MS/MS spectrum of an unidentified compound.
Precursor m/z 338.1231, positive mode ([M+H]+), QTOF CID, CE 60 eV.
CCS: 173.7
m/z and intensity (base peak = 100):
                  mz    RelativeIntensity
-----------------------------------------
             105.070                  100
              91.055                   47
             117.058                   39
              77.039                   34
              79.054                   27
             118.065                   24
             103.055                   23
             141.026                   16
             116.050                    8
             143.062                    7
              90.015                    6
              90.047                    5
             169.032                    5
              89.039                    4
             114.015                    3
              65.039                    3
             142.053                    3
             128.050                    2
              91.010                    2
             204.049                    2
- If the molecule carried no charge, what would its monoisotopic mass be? 337.1150
- Precursor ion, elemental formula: C15H15F3N5O+
- Product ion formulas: 169.032 C6H3F2N4+, 118.065 C8H8N+, 105.070 C8H9+, 91.055 C7H7+, 89.039 C7H5+, 79.054 C6H7+, 77.039 C6H5+
- What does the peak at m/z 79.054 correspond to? C6H7+
- what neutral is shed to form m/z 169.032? C9H12FNO
- Diagnostic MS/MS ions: 91.055 = benzyl/tropylium, 77.039 = phenyl
- Give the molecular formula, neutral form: C15H14F3N5O
- Total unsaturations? 10
- Structural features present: methoxy; aniline nitrogen; benzene ring; trifluoromethyl
- Name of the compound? N-{[2-(methoxymethyl)phenyl]methyl}-3-(trifluoromethyl)-[1,2,4]triazolo[4,3-b]pyridazin-6-amine
- Give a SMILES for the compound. COCc1ccccc1CNc1ccc2nnc(C(F)(F)F)n2n1
